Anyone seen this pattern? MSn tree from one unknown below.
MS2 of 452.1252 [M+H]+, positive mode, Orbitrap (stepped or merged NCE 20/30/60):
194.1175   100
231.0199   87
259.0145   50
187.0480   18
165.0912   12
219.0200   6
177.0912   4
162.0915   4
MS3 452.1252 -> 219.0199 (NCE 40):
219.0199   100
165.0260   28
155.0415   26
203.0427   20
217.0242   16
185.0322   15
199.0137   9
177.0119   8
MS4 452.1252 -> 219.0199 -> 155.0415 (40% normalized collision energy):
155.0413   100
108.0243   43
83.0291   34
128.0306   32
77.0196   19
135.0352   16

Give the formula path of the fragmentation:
C21H21F3N3O3S+ -(C13H15NO3)-> C8H6F3N2S+
What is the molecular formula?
C21H20F3N3O3S
2D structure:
COc1cc2c(cc1OC)CN(C(=O)CSc1nc(C)cc(C(F)(F)F)c1C#N)CC2
